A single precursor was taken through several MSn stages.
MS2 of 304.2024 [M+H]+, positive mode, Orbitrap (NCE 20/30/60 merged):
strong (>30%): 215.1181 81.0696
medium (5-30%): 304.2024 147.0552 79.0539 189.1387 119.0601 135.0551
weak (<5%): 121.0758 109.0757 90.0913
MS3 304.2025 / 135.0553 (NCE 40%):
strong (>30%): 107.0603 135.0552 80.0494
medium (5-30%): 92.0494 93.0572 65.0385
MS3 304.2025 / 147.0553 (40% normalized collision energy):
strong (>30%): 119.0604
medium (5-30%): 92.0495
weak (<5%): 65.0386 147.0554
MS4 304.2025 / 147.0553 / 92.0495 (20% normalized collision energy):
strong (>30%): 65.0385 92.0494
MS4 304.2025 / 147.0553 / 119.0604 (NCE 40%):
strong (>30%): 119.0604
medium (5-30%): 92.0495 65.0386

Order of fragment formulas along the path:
C17H26N3O2+, minus C10H19NO gives C7H7N2O+
C17H26N3O2+, minus C9H19NO gives C8H7N2O+, minus C2HNO gives C6H6N+
C17H26N3O2+, minus C9H19NO gives C8H7N2O+, minus CO gives C7H7N2+
{"formula": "C17H25N3O2", "smiles": "CC(O)CCNC(=O)Nc1ccccc1N1CC2CCC1C2"}
